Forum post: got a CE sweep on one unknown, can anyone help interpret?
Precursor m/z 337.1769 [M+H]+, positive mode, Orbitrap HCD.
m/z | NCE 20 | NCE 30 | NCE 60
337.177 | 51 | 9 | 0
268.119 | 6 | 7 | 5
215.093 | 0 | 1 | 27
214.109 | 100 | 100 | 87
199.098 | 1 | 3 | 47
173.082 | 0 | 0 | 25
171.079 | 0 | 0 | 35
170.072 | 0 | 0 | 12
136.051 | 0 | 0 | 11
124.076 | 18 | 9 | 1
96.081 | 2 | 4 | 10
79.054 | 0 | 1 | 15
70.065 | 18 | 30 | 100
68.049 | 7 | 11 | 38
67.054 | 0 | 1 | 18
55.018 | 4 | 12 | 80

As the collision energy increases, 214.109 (C11H12N5+) gives way to 70.065 (C4H8N+) as the dominant ion.
Formula	C18H20N6O
Smiles	Cc1cc(C)n(-c2ccc(-c3noc(C4CC45CCNC5)n3)cn2)n1
